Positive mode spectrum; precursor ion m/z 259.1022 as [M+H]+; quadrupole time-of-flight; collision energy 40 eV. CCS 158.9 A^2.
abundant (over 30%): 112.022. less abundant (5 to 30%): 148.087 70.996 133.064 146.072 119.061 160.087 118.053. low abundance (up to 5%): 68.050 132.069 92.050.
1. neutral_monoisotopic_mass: 258.0939
2. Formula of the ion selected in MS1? C13H15N4S+
3. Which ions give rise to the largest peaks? 148.087 C8H10N3+, 133.064 C7H7N3+, 112.022 C5H6NS+
4. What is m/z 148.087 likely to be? C8H10N3+
5. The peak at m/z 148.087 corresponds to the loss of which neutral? C5H5NS
6. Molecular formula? C13H14N4S
7. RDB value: 9
8. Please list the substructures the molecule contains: aniline nitrogen, benzene ring, imidazole, thiazole
9. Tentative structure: Cc1ncc(CN(C)c2nc3ccccc3[nH]2)s1
